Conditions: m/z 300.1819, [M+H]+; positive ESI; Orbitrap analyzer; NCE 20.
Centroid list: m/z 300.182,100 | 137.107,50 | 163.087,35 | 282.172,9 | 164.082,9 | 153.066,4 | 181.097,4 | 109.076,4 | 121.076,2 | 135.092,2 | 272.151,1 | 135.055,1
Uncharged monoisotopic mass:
299.1746
Predicted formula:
C16H21N5O
Key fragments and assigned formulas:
282.172 C16H20N5+, 163.087 C9H11N2O+, 137.107 C8H13N2+
Structure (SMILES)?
C(C)Cc1nccnc1NC(=O)c1cc(C2CC2)nn1CC
